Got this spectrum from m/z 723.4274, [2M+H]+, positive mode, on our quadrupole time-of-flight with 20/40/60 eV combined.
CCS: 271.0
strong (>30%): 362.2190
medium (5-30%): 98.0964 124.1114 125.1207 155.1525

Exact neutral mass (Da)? 361.2114
Formula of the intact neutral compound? C18H27N5O3
Annotated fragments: 362.2190 C18H28N5O3+, 98.0964 C6H12N+
Predicted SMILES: Cc1cc(CNC(=O)N2CCCC(C)(C(=O)O)C2)nc(N2CCCC2)n1
Which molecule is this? 3-methyl-1-({[6-methyl-2-(pyrrolidin-1-yl)pyrimidin-4-yl]methyl}carbamoyl)piperidine-3-carboxylic acid
